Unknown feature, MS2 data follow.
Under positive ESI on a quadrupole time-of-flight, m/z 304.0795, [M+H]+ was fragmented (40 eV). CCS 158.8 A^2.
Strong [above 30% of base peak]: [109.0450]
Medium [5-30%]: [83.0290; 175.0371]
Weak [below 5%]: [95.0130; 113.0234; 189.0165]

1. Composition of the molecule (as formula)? C13H12F3NO4
2. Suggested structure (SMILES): O=C(O)C1(C(=O)NCc2ccccc2OC(F)(F)F)CC1
